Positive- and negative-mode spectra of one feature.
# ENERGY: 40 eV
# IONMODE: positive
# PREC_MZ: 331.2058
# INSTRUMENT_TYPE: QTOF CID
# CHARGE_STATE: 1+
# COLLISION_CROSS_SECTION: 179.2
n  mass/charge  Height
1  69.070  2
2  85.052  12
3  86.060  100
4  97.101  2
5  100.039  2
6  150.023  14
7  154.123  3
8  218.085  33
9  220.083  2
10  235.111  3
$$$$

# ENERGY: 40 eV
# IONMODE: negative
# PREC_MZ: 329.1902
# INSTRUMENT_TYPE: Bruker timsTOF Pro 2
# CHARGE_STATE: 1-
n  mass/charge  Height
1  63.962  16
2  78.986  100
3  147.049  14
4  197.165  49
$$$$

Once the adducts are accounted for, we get 330.1985 from 331.2058 as [M+H]+; 330.1975 from 329.1902 as [M-H]-.
Formula	C16H30N2O3S
Fragments	from the [M+H]+ precursor, 218.085 C9H16NO3S+, 150.023 C4H8NO3S+, 86.060 C4H8NO+, 85.052 C4H7NO+
Name	N-[2-(cycloheptylamino)ethyl]-2-(cyclopentanesulfonyl)acetamide
Smiles	O=C(CS(=O)(=O)C1CCCC1)NCCNC1CCCCCC1
